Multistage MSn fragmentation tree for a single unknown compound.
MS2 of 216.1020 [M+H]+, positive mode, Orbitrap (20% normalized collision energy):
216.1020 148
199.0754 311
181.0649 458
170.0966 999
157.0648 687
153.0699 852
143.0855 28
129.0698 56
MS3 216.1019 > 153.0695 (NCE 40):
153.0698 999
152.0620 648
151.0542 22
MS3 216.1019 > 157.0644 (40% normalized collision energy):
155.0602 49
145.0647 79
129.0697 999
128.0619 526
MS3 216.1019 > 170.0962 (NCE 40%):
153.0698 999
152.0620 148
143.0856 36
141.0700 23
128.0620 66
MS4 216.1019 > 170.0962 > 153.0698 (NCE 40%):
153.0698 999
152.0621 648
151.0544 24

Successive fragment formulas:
C13H14NO2+ -(CH5NO2)-> C12H9+
C13H14NO2+ -(C2H5NO)-> C11H9O+
C13H14NO2+ -(CH2O2)-> C12H12N+ -(H3N)-> C12H9+
1. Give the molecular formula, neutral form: C13H13NO2
2. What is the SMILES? NC(Cc1cccc2ccccc12)C(=O)O
